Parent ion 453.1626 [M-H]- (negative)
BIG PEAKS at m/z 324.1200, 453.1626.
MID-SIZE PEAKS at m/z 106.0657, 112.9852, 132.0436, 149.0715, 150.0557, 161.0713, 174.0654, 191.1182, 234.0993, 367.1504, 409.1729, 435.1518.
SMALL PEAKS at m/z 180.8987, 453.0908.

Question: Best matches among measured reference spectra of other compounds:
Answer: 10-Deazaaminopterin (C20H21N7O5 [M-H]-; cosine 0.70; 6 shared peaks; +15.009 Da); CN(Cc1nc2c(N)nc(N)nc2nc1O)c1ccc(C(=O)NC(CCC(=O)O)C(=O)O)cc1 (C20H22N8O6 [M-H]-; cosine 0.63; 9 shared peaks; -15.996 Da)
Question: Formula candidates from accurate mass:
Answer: C15H31FO14 (+0.2 ppm), C22H37Cl2FS2 (+0.2 ppm), C13H33ClFN6O4PS (+1.0 ppm), C20H22N8O5 (-3.2 ppm), C23H23F5N2O2 (+4.2 ppm); 126 CHNOPSFCl formulas within 5 ppm
Question: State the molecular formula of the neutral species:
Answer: C20H22N8O5
Question: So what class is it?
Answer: Organic acids and derivatives > Carboxylic acids and derivatives > Amino acids, peptides, and analogues
Question: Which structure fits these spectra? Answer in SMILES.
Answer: CN(Cc1cnc2nc(N)nc(N)c2n1)c1ccc(C(=O)NC(CCC(=O)O)C(=O)O)cc1
Question: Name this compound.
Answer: methotrexate
Question: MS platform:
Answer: Orbitrap ID-X
Question: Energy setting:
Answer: merged NCE 20/30/60
